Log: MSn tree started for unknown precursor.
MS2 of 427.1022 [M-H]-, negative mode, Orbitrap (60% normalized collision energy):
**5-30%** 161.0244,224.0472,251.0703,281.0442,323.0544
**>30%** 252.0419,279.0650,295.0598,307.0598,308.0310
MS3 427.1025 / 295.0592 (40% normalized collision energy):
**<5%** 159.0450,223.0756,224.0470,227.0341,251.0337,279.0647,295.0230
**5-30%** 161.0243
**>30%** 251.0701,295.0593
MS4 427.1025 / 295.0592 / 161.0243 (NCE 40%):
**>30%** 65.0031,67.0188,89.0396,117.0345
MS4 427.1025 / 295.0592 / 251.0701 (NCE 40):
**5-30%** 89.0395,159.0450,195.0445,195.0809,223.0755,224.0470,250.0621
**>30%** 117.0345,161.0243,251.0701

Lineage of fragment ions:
C22H19O9-, minus C5H8O4 gives C17H11O5-, minus CO2 gives C16H11O3-
FORMULA	C22H20O9
CLASS	1-benzopyrans
SMILES	CC(C)(O)CC(O)c1ccc(O)c2c(=O)c3c(O)c4c(cc3oc12)OC1OC=CC41O
